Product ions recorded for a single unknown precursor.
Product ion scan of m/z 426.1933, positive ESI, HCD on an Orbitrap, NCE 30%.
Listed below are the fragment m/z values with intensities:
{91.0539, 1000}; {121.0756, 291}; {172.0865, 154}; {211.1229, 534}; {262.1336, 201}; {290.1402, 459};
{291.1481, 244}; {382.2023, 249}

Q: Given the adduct [M+H]+, what is the neutral mass? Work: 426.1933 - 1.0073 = 425.1860 Da.
Of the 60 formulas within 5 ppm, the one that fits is C24H28ClN3O2 (-2.3 ppm, RDBE 12).
Breaking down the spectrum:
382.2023 C23H29ClN3+, loss of CO2
262.1336 C17H16N3+, loss of C7H13ClO2
211.1229 C14H15N2+, loss of C10H14ClNO2
121.0756 C7H9N2+, loss of C17H20ClNO2
91.0539 C7H7+, loss of C17H22ClN3O2; benzyl/tropylium
Each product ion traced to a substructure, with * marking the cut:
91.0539 *Cc1ccccc1*
The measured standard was N-[(2-CHLOROPHENYL)METHYL]-1-[(5-METHOXY-1-METHYL-1H-INDOL-3-YL)METHYL]PIPERIDINE-4-CARBOXAMIDE (C24H28ClN3O2), SMILES c12ccc(OC)cc1c(CN1CCC(C(=O)NCc3ccccc3Cl)CC1)cn2C.
